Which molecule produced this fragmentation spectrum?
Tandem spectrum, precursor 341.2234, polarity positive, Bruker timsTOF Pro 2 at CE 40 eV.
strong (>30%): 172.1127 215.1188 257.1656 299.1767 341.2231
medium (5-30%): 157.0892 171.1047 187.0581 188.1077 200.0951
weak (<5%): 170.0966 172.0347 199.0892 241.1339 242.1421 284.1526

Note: [M+H]+ assumed; M = 341.2234 - 1.0073 = 340.2161 Da.
Against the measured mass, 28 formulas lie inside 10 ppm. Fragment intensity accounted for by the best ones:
C14H28N8S +1.1 ppm, 56%
C21H28N2O2 +3.1 ppm, 90%
C11H26F2N8O2 +4.2 ppm, 80%
C14H25FN8O +7.6 ppm, 64%
Fragment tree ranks C21H28N2O2 first (+3.1 ppm, RDBE 9).
Given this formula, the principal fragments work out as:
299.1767 C18H23N2O2+, loss of propene (C3H6)
257.1656 C16H21N2O+, loss of C5H8O
242.1421 C15H18N2O+, loss of C6H11O
215.1188 C13H15N2O+, loss of C8H14O
172.1127 C12H14N+, loss of C9H15NO2
171.1047 C12H13N+, loss of C9H16NO2
157.0892 C11H11N+, loss of C10H18NO2
Parts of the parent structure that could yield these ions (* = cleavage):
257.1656 *N(C(=O)c1cc(C(C)C)nc2ccccc12)C(C)C
172.1127 *c1cc(C(C)C)nc2ccccc12
171.1047 *c1cc(C(C)C)nc2ccccc12
Everything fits c1(C(C)C)cc(C(=O)N(C(C)C)C2CCOCC2)c2ccccc2n1, a C21H28N2O2 molecule.
